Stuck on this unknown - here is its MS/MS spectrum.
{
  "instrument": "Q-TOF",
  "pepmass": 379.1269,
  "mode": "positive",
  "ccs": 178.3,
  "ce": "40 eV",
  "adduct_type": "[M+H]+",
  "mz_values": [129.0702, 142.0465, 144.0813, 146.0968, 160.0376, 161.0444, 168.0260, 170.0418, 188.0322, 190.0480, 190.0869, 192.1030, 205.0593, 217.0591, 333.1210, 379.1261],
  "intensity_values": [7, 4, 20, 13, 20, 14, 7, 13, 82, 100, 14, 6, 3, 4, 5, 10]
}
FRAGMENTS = 190.0480 C8H7F3NO+; 188.0322 C8H5F3NO+; 160.0376 C7H5F3N+
FORMULA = C19H17F3N2O3
GROUPS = carboxylic acid; amide; benzene ring; pyridine; pyrrolidine; trifluoromethyl
SMILES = Cc1nc(C(F)(F)F)ccc1C(=O)N1C(C(=O)O)CCC1c1ccccc1
